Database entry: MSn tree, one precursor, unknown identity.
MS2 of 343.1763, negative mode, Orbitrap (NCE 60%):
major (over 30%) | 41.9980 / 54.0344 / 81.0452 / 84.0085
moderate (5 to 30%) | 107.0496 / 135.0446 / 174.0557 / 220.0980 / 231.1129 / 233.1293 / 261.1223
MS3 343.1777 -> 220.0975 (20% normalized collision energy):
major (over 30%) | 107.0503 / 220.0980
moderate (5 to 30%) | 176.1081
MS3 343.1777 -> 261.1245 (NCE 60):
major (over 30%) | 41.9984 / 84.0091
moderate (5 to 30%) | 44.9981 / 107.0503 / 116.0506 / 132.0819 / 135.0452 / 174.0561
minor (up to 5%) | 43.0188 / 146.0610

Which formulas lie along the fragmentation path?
C18H23N4O3- -(C6H9N3)-> C12H14NO3-
C18H23N4O3- -(C4H6N2)-> C14H17N2O3-
State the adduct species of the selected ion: [M-H]-
Empirical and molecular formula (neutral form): C18H24N4O3
Structure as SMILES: c1c(C(=O)NCC(O)c2ccnn2C)ccc(N2CCOCC2)c1C
